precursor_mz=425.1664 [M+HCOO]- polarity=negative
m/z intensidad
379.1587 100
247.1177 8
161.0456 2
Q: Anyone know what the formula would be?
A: C16H28O10
Q: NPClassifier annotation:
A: Terpenoids / Monoterpenoids
Q: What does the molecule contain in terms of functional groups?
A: alcohol; glycoside
Q: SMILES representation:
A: C1(OCC2OC(OC(C)(C)C=C)C(O)C(O)C2O)OCC(O)(CO)C1O
Q: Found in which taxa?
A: Glehnia littoralis
Q: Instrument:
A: Orbitrap ID-X
Q: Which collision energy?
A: 20% (normalized)
